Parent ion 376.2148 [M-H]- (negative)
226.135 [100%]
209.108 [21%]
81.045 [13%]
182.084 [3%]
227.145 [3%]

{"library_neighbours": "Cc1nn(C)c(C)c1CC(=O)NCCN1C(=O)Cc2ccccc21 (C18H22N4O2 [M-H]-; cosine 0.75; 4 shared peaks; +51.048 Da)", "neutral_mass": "377.2216", "candidate_formulas": "C22H27N5O (+1.4 ppm), C10H30F2N9O2P (-2.0 ppm), C14H31N7O3S (+3.1 ppm), C15H32N5O4P (+7.6 ppm), C14H28FN7O4 (+9.0 ppm); 32 CHNOPSFCl formulas within 10 ppm", "formula": "C22H27N5O", "fragments": "226.135 C14H16N3-, 209.108 C14H13N2-, 81.045 C4H5N2-", "rdbe": "12", "groups": "amide, benzene ring, piperidine, imidazole", "smiles": "C1CCC(c2nc(-c3ccccc3)c[nH]2)N(C(=O)CCCn2ccnc2C)C1", "instrument": "Bruker timsTOF Pro 2", "collision_energy": "40 eV", "ccs": "197.1"}
